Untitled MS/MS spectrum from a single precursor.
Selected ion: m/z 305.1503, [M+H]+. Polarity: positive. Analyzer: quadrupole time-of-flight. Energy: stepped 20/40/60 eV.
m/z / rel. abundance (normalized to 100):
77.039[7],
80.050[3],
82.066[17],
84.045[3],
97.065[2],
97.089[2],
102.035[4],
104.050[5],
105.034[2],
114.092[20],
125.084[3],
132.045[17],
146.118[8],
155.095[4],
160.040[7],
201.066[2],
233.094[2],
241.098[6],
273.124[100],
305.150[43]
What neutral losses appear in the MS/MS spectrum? CH4O (methanol) to 273.124. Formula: C16H20N2O4. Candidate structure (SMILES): C(C(=O)N1CC(OC)CC1COC)c1noc2ccccc12.
